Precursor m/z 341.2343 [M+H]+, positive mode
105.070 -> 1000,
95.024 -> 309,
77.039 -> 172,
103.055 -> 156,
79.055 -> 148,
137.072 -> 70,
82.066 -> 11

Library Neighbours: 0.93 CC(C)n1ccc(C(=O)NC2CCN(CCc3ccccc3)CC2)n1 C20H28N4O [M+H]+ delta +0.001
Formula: C20H28N4O
Diagnostic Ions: 77.039 = phenyl
Smiles: CCCn1cc(C(=O)NC2CCN(Cc3ccccc3C)CC2)cn1
Instrument: Bruker timsTOF Pro 2
Collision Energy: 60 eV
Ccs: 189.4
